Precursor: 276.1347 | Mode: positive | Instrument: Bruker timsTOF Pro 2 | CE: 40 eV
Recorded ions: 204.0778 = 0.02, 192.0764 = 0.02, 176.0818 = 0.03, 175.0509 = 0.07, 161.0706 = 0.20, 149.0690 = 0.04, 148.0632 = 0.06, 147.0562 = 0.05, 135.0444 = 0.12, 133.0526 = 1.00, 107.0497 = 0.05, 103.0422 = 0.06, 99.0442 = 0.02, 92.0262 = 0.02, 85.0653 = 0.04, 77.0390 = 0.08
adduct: [M+H]+
formula: C14H17N3O3
smiles: COc1ccc(-c2nnc(N3CC(C)(OC)C3)o2)cc1
